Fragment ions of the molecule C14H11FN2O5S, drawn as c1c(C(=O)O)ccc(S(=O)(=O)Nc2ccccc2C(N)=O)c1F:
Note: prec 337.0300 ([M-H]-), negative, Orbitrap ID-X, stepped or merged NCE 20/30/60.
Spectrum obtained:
- above 30% of base peak: 337.030; 293.040; 273.034; 209.072; 166.066; 41.998
- 5-30%: 275.030; 250.035; 230.028; 194.061; 191.061; 153.997; 133.040; 132.033; 117.045; 95.030; 92.050; 91.042
